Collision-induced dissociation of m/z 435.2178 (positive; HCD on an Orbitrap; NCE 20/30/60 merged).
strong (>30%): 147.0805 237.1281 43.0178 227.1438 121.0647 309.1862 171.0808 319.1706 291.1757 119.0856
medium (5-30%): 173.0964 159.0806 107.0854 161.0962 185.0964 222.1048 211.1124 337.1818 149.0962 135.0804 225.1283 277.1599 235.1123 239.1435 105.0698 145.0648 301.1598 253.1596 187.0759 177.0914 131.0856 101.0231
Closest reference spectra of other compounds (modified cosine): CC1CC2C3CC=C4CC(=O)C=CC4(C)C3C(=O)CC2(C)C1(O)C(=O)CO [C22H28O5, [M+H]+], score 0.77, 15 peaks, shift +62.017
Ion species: [M+H]+
What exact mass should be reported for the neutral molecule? 434.2105
Possible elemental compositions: C24H31FO6 (+0.1 ppm), C23H26F4N4 (+2.7 ppm), C19H31F5O5 (+3.1 ppm), C15H31ClN10OS (+3.2 ppm), C17H36F2N2O4S2 (+4.8 ppm); 70 CHNOPSFCl formulas within 5 ppm
Composition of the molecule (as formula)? C24H31FO6
What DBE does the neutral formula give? 9
State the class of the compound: Pregnane steroids
Substructures: ester; ketone; alcohol; steroid-type tetracycle
What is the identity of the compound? Dexamethasone acetate
In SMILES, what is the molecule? CC(=O)OCC(=O)C1(O)C(C)CC2C3CCC4=CC(=O)C=CC4(C)C3(F)C(O)CC21C
